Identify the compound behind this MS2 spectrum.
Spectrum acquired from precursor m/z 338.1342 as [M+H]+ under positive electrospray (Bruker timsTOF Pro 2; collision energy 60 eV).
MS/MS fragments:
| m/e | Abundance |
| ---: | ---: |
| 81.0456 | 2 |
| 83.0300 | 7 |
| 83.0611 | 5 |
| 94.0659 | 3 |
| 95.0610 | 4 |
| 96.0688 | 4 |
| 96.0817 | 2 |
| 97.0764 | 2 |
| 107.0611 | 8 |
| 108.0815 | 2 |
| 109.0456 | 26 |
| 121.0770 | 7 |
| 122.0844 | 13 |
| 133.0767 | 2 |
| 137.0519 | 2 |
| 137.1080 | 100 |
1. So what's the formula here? C16H20FN3O2S
2. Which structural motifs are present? sulfonamide, benzene ring, imidazole, aryl fluoride
3. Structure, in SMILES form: Cc1cccc(F)c1S(=O)(=O)N1CC(C)(C)C1c1nccn1C
4. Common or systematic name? 2-[1-(2-fluoro-6-methylbenzenesulfonyl)-3,3-dimethylazetidin-2-yl]-1-methyl-1H-imidazole
